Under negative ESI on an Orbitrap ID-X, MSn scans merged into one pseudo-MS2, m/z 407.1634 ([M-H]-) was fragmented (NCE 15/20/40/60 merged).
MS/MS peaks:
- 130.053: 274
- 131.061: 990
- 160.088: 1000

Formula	C21H21FN6O2
Smiles	O=C(NCc1ncccc1F)c1coc(CCNCCc2nc3ccccc3[nH]2)n1
